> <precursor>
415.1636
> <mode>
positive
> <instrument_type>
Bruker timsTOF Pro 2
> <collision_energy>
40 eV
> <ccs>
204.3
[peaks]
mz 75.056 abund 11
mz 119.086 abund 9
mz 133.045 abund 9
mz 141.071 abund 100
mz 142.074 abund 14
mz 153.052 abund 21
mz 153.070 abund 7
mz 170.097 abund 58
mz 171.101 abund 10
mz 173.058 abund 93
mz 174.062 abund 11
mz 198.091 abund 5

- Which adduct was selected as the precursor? [M+H]+
- Neutral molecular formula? C23H21F3N2O2
- Molecular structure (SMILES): c1(C(C)NC(=O)CNC(=O)Cc2cccc3ccccc23)cccc(C(F)(F)F)c1
- Compound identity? 2-[2-(naphthalen-1-yl)acetamido]-N-{1-[3-(trifluoromethyl)phenyl]ethyl}acetamide
